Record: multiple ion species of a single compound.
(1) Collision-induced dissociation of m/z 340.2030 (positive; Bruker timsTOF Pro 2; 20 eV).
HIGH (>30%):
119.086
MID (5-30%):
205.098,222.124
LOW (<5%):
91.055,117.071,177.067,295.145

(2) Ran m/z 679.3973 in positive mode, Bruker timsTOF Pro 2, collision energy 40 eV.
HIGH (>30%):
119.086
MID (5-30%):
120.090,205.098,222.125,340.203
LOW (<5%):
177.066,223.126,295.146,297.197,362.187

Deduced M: 339.1957 from 340.2030 as [M+H]+, 339.1950 from 679.3973 as [2M+H]+.
Chemical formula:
C20H25N3O2
What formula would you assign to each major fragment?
from the [M+H]+ precursor, 295.145 C18H19N2O2+, 222.124 C11H16N3O2+, 205.098 C11H13N2O2+, 119.086 C9H11+
SMILES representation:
CCNC(=O)c1cccc(CNC(=O)NCc2ccc(CC)cc2)c1
What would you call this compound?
N-ethyl-3-[({[(4-ethylphenyl)methyl]carbamoyl}amino)methyl]benzamide
